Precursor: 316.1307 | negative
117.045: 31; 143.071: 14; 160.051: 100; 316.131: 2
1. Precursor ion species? [M-H]-
2. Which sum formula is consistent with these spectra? C16H19N3O4
3. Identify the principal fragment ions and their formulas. 160.051 C8H6N3O-, 143.071 C7H11O3-, 117.045 C7H5N2-
4. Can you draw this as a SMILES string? O=C(NCC(C(=O)O)C1CCOCC1)c1cn2ccccc2n1
5. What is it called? 3-({imidazo[1,2-a]pyridin-2-yl}formamido)-2-(oxan-4-yl)propanoic acid
6. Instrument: Bruker timsTOF Pro 2
7. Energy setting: 40 eV
8. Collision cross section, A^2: 182.2
